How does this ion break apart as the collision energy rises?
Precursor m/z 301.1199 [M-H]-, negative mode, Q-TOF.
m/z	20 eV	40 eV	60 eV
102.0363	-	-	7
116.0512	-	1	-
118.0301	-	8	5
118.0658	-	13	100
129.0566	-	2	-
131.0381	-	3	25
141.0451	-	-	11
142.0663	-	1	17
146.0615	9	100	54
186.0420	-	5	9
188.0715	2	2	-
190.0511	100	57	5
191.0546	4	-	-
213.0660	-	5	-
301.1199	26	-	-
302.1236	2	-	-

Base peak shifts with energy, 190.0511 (C10H8NO3-) first, then 118.0658 (C8H8N-) at the top of the ramp.
FRAGMENTS	190.0511 C10H8NO3-, 146.0615 C9H8NO-, 131.0381 C8H5NO-, 118.0658 C8H8N-
FORMULA	C16H18N2O4
SMILES	CC(C)c1cc(C(=O)Nc2cccc(CCC(=O)O)c2)on1
